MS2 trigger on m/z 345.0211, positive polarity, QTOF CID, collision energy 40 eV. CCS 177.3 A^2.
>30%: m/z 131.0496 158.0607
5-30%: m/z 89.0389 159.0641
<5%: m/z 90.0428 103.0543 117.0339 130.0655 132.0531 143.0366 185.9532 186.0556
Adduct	[M+H]+
Formula	C15H9ClN4O2S
Smiles	Clc1scnc1-c1noc(-c2cc3ccccc3c(=O)n2C)n1
